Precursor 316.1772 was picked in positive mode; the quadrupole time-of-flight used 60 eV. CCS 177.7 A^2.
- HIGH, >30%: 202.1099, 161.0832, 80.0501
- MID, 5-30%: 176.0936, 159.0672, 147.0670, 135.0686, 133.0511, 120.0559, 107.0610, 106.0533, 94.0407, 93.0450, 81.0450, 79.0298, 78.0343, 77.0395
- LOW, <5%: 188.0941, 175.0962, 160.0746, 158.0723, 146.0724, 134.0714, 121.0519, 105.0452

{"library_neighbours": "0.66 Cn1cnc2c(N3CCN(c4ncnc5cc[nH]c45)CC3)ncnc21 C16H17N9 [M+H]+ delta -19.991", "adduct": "[M+H]+", "formula": "C16H21N5O2", "rdbe": "9", "name": "(1R,3R)-3-({3-cyclopropyl-[1,2,4]triazolo[4,3-b]pyridazin-6-yl}amino)-7-oxaspiro[3.5]nonan-1-ol", "smiles": "OC1CC(Nc2ccc3nnc(C4CC4)n3n2)C12CCOCC2"}
